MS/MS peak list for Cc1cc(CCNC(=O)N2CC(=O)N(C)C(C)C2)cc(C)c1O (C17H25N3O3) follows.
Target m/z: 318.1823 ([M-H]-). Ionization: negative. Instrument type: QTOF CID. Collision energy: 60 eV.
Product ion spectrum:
121.0658 = 999 (C8H9O-), 135.0885 = 152, 134.0722 = 71 (C7H8N3-), 147.0790 = 60, 147.0826 = 55 (C10H11O-)
CCS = 174.0
